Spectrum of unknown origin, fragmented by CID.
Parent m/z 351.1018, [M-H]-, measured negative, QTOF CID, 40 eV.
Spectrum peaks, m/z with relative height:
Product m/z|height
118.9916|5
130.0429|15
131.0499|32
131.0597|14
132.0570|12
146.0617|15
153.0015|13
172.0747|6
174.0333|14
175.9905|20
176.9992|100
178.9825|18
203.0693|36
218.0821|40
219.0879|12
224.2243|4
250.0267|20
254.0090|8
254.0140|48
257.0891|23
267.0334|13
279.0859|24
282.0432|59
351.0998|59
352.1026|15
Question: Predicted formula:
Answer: C16H20N2O5S
Question: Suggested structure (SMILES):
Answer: CCOC(=O)c1oc2ccc(S(=O)(=O)NC3CCNC3)cc2c1C
